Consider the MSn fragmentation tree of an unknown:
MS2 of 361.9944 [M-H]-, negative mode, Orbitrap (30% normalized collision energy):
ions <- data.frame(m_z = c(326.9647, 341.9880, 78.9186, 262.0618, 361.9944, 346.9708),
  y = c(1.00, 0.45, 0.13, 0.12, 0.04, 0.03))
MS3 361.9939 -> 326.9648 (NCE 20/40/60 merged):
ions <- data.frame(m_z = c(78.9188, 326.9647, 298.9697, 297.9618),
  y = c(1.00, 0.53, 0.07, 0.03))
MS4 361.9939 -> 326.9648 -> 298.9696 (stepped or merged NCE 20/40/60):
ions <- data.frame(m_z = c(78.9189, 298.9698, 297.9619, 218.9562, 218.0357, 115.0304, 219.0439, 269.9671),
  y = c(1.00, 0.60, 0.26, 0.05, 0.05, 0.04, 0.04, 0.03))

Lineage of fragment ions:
C15H10BrFN3O2- -(CH4F)-> C14H6BrN3O2- -(CO)-> C13H6BrN3O-
Elemental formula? C15H11BrFN3O2. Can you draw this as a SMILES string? COc1cc2c(Nc3ccc(Br)cc3F)ncnc2cc1O.
